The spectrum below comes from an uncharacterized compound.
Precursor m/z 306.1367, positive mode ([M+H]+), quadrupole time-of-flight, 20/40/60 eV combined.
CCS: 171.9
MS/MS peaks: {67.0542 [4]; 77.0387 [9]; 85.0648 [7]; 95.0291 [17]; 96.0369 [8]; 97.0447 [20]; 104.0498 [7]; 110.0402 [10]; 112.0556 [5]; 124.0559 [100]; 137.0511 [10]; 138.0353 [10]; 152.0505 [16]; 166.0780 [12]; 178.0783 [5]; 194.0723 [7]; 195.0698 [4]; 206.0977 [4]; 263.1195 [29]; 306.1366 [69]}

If [M+H]+ is correct, the neutral compound is 306.1367 - 1.0073 = 305.1294 Da.
Candidate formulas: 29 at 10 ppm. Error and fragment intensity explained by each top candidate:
C11H17F2N5O3 -1.7 ppm, 94%
C14H16FN5O2 +2.0 ppm, 98%
C12H21FN3O3P -3.4 ppm, 96%
Coverage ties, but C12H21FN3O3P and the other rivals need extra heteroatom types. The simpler C14H16FN5O2 is right (+2.0 ppm; RDBE 9).
Formulas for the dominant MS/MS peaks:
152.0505 C8H7FNO+, loss of C6H10N4O
138.0353 C7H5FNO+, loss of C7H12N4O
124.0559 C7H7FN+, loss of C7H10N4O2
110.0402 C6H5FN+, loss of C8H12N4O2
97.0447 C6H6F+, loss of C8H11N5O2
95.0291 C6H4F+, loss of C8H13N5O2
77.0387 C6H5+, loss of C8H12FN5O2; phenyl
Verdict: O=C(Cn1nnnc1C1CCOCC1)Nc1cccc(F)c1 (formula C14H16FN5O2).
